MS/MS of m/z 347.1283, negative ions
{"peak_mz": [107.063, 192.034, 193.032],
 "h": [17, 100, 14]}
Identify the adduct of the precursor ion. [M-H]-. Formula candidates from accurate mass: C17H21ClN4O2 (+0.8 ppm), C20H22F2OS (-1.1 ppm), C10H23F3N6S2 (-6.3 ppm); 82 CHNOPSFCl formulas within 10 ppm. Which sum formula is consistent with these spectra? C17H21ClN4O2. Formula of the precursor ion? C17H20ClN4O2-. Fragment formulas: 192.034 C9H7ClN3-. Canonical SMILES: COC(C)(CNC(=O)Nc1ccn(-c2ccc(Cl)cc2)n1)C1CC1. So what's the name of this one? 1-[1-(4-chlorophenyl)-1H-pyrazol-3-yl]-3-(2-cyclopropyl-2-methoxypropyl)urea. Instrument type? Bruker timsTOF Pro 2. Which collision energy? stepped 20/40/60 eV. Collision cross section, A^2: 203.8.
